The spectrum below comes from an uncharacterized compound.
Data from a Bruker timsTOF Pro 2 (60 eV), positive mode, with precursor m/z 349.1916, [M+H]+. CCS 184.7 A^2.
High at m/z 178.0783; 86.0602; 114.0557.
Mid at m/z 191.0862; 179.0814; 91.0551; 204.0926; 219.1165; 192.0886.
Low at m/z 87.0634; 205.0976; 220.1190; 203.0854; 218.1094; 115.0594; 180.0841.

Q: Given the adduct [M+H]+, what is the neutral mass? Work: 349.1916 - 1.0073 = 348.1843 Da.
Filtering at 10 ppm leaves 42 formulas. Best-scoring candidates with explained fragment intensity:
C22H24N2O2 +1.6 ppm, 98%
C15H21FN8O +6.0 ppm, 90%
C18H20N8 +9.3 ppm, 87%
With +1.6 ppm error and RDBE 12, C22H24N2O2 fits the fragments better than the alternatives.
Fragment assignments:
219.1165 C17H15+, loss of C5H10N2O2
204.0926 C16H12+, loss of C6H13N2O2
191.0862 C15H11+, loss of C7H14N2O2
178.0783 C14H10+, loss of C8H15N2O2
114.0557 C5H8NO2+, loss of C17H17N
91.0551 C7H7+, loss of C15H18N2O2; benzyl/tropylium
86.0602 C4H8NO+, loss of C18H17NO
Identified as CC(=O)N(C)CC(=O)NCC1CC2c3ccccc3C1c1ccccc12 (molecular formula C22H24N2O2).
